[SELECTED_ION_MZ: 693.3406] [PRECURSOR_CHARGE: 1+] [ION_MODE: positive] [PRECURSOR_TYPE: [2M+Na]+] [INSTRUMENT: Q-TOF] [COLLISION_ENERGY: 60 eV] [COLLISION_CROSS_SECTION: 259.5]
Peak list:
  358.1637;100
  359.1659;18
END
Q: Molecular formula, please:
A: C19H21N5O
Q: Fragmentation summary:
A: 358.1637 C19H21N5NaO+
